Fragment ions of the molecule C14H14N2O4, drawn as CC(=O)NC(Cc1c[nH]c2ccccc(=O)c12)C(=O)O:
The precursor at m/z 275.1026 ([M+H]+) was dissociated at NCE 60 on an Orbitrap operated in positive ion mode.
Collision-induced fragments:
strong (>30%): 187.0867 170.0602 169.0762
medium (5-30%): 188.0709 160.0757 159.0916 142.0651 132.0807 130.0651 115.0541
weak (<5%): 216.0659 198.0548 158.0840 144.0808 117.0571 43.0178
